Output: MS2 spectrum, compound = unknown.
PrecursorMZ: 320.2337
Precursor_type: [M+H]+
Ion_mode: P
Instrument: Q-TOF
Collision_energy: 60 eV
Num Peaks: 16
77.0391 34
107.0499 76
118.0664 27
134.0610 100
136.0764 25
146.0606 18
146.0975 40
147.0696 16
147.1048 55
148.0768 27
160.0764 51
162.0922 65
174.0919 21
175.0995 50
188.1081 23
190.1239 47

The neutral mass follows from [M+H]+ as 320.2337 - 1.0073 = 319.2264 Da.
Formula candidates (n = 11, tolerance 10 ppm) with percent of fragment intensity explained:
C18H29N3O2 +1.4 ppm, 98%
C13H30ClN7 +4.1 ppm, 70%
C14H25N9 +9.8 ppm, 34%
Best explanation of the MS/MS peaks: C18H29N3O2 (+1.4 ppm, RDBE 6).
Interpretation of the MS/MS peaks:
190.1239 C12H16NO+, loss of C6H14N2O
175.0995 C11H13NO+, loss of C7H17N2O
162.0922 C10H12NO+, loss of C8H18N2O
160.0764 C10H10NO+, loss of C8H20N2O
147.1048 C10H13N+, loss of C8H17N2O2
134.0610 C8H8NO+, loss of C10H22N2O
107.0499 C7H7O+, loss of C11H23N3O
Identified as CCCN(CC)C(=O)NC1CCCN(c2cccc(OC)c2)C1 (molecular formula C18H29N3O2).
